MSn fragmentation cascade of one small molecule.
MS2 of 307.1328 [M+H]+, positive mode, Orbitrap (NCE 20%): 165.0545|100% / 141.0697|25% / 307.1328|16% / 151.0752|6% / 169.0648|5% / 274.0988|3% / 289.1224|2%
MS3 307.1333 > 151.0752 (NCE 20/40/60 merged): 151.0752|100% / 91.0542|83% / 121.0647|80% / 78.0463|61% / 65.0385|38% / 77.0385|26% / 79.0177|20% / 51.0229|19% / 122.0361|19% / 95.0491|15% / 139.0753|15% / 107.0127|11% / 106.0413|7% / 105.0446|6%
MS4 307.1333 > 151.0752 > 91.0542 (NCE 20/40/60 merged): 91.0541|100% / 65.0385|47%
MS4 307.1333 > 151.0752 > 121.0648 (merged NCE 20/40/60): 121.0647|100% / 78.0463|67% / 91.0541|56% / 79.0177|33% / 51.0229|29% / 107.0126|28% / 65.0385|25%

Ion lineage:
C20H19O3+ -(C11H8O)-> C9H11O2+ -(C2H4O2)-> C7H7+
C20H19O3+ -(C11H8O)-> C9H11O2+ -(CH2O)-> C8H9O+
Q: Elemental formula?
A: C20H18O3
Q: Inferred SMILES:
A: COc1ccc(C(=O)Cc2ccc3ccccc3c2)c(OC)c1
